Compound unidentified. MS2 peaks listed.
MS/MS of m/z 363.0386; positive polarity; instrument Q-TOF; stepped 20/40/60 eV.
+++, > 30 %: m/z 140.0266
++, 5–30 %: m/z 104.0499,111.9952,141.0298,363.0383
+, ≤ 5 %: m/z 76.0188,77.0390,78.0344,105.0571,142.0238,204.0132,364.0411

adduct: [M+H]+
formula: C14H13ClF2N2O3S
smiles: O=S(=O)(NC(C)c1ccc(Cl)cn1)c1ccccc1OC(F)F
